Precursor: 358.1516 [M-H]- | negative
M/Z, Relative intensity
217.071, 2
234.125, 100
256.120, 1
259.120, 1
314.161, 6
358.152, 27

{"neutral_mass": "359.1594", "candidate_formulas": "C17H21N5O4 (-1.3 ppm), C15H26FN5S2 (-6.9 ppm), C18H27F2NS2 (+10.0 ppm); 60 CHNOPSFCl formulas within 10 ppm", "formula": "C17H21N5O4", "neutral_losses": "CO2 (carbon dioxide) to 314.161", "smiles": "CC1CN(c2ccc(C(=O)Nc3ccn(CC(=O)O)n3)cn2)CC(C)O1", "instrument": "Bruker timsTOF Pro 2", "collision_energy": "20 eV", "ccs": "182.9"}
